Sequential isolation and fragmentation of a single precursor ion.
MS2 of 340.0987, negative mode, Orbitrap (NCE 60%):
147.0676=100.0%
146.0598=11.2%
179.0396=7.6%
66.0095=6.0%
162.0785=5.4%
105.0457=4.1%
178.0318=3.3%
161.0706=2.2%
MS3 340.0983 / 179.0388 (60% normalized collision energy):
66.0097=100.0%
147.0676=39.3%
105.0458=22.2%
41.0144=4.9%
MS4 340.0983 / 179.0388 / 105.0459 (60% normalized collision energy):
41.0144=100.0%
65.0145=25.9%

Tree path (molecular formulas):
C15H14N7OS-, minus C8H7N3O gives C7H7N4S-, minus CH2N2S gives C6H5N2-
{"adduct": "[M-H]-", "formula": "C15H15N7OS", "smiles": "Cc1cc(C)n2nc(SCC(=O)NN=Cc3cccnc3)nc2n1"}
